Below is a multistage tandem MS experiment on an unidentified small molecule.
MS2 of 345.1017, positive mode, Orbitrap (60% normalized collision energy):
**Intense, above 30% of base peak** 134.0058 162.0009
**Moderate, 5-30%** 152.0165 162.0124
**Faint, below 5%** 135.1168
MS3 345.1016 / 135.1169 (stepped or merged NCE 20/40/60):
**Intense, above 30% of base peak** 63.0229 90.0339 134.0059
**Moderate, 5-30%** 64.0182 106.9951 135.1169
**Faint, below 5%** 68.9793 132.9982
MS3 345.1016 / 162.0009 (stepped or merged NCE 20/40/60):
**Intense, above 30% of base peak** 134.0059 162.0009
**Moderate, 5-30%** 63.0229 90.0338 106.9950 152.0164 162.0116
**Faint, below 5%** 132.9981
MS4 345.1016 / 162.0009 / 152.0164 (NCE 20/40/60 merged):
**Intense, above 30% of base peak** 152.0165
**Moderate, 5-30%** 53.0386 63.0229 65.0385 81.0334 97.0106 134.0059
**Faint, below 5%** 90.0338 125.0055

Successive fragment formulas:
C16H17N4O3S+, minus C8H13N3O2 gives C8H4NOS+
adduct	[M+H]+
formula	C16H16N4O3S
smiles	CN1C(=O)NC2(CCN(C(=O)c3ccc4ncsc4c3)CC2)C1=O
